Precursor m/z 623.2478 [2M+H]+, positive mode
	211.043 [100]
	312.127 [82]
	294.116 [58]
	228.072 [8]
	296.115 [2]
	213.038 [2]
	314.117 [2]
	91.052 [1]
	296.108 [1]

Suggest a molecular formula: C15H21NO4S. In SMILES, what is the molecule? CCc1ccc(C(=O)NC2CC(C)(O)C2)cc1S(C)(=O)=O. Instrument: Bruker timsTOF Pro 2. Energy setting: stepped 20/40/60 eV. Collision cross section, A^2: 227.6.
